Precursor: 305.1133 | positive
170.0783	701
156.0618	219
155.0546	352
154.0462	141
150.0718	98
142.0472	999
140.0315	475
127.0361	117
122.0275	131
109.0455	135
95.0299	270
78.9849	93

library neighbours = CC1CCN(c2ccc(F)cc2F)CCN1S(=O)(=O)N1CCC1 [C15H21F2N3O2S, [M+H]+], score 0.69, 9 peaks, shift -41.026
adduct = [M+H]+
formula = C13H18F2N2O2S
smiles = CC1CCN(c2ccc(F)cc2F)CCN1S(C)(=O)=O
instrument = Bruker timsTOF Pro 2
collision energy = 60 eV
ccs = 158.4
